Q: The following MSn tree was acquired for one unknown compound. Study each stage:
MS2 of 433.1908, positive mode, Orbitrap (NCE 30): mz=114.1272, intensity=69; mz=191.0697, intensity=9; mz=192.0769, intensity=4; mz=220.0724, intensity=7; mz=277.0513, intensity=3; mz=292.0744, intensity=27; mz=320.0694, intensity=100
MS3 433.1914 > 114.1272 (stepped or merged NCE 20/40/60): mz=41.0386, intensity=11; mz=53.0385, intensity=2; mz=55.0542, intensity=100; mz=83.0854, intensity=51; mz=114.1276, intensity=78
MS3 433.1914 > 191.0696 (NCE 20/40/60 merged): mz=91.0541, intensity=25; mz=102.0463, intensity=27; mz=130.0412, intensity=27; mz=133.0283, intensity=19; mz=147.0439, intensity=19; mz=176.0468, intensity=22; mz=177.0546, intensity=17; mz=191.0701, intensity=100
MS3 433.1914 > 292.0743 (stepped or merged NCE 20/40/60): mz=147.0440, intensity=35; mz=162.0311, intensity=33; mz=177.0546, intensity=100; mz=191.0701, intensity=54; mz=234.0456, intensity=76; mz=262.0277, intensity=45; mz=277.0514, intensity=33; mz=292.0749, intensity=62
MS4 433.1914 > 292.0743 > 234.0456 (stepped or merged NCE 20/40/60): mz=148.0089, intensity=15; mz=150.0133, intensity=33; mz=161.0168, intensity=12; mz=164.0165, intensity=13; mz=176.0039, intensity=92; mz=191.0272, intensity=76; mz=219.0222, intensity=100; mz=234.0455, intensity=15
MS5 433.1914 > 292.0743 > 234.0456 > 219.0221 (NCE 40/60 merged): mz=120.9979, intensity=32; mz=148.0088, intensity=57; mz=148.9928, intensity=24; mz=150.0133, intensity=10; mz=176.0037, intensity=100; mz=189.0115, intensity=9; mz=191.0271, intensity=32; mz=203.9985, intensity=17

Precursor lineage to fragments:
C21H29N4O4S+ -(C14H13N3O4S)-> C7H16N+
C21H29N4O4S+ -(C10H18N4OS)-> C11H11O3+
C21H29N4O4S+ -(C8H15NO)-> C13H14N3O3S+
1. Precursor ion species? [M+H]+
2. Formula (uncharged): C21H28N4O4S
3. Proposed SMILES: COc1ccc(C(c2sc3ncnn3c2O)N(C)C2CCCCC2)c(OC)c1OC
4. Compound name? 5-[[cyclohexyl(methyl)amino](2,3,4-trimethoxyphenyl)methyl][1,3]thiazolo[3,2-b][1,2,4]triazol-6-ol
